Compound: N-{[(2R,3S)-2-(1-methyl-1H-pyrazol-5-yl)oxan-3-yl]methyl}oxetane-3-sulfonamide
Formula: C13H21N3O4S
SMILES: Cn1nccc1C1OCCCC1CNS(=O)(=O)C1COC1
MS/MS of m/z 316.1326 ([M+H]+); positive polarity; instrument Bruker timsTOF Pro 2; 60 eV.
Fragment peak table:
m/e  height %
77.0389  13
80.0499  21
83.0611  23
90.9853  10
93.0581  12
94.0660  45
95.0619  100
97.0649  18
105.0452  8
106.0661  15
107.0608  24
108.0811  24
109.0770  19
119.0610  16
121.0773  74
122.0840  38
133.0770  22
135.0922  11
137.0718  29
167.1191  36
